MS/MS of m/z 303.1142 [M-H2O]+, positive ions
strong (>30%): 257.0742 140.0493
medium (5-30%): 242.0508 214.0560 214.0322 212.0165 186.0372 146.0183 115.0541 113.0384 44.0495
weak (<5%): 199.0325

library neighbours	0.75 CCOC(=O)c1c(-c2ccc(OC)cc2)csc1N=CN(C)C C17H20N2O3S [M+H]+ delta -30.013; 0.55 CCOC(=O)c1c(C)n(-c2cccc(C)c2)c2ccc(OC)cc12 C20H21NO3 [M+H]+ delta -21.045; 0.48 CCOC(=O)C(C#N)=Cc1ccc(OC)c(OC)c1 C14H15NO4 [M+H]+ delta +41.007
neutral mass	321.1259
formula	C14H19N5O2S
precursor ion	C14H17N5OS+
fragments	44.0495 C2H6N+
instrument	Orbitrap ID-X, MSn scans merged into one pseudo-MS2
collision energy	stepped or merged NCE 15/20/30/40/60
